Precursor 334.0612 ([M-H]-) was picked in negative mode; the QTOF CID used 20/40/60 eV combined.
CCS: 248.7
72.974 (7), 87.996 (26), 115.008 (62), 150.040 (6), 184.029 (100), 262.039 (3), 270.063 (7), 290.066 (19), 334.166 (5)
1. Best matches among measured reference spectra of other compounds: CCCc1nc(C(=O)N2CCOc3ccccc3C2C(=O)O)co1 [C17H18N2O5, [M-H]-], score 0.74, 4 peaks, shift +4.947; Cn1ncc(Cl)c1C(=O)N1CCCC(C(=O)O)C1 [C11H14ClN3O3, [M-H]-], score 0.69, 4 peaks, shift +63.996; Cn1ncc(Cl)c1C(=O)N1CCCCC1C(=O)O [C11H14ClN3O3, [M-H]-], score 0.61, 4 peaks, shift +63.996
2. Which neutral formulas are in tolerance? C13H19ClNO5P (-1.4 ppm), C9H16ClF2N3O6 (-3.3 ppm), C15H14ClN3O4 (+3.6 ppm), C14H14N3O5P (+4.1 ppm), C9H6F5N9 (+5.5 ppm); 88 CHNOPSFCl formulas within 10 ppm
3. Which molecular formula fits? C15H14ClN3O4
4. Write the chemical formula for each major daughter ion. 262.039 C12H9ClN3O2-; 184.029 C7H7ClN3O-; 115.008 C4H4ClN2-
5. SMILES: Cn1ncc(Cl)c1C(=O)N1CCOc2ccccc2C1C(=O)O
